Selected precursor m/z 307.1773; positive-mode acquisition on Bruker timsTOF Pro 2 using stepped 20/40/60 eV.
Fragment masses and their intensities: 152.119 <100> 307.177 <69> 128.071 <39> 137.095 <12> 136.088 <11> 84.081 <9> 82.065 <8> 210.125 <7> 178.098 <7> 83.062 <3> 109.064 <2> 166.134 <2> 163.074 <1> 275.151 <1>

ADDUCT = [M+H]+
FORMULA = C15H22N4O3
GROUPS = amide; methoxy; carbamate; pyrrolidine; pyrimidine
SMILES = COC(=O)N1CCCC1C(=O)Nc1cc(C)nc(C(C)C)n1
